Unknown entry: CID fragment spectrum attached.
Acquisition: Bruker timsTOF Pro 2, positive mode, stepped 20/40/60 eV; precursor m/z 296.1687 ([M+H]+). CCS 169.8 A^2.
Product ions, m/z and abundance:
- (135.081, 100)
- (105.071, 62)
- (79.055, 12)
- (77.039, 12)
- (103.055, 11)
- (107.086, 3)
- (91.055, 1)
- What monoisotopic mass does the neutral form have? 295.1606
- Molecular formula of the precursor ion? C16H26NO2S+
- Annotate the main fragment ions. 135.081 C9H11O+, 107.086 C8H11+, 105.071 C8H9+, 103.055 C8H7+, 79.055 C6H7+, 77.039 C6H5+
- Formula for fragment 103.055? C8H7+
- Which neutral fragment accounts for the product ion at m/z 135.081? C7H15NOS
- Characteristic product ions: 77.039 = phenyl
- Anyone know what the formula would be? C16H25NO2S
- Ring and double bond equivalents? 5
- Annotated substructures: amide, methoxy, thioether, benzene ring
- Molecule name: N-tert-butyl-2-{[(2-methoxy-5-methylphenyl)methyl]sulfanyl}propanamide
- Resolved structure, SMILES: COc1ccc(C)cc1CSC(C)C(=O)NC(C)(C)C
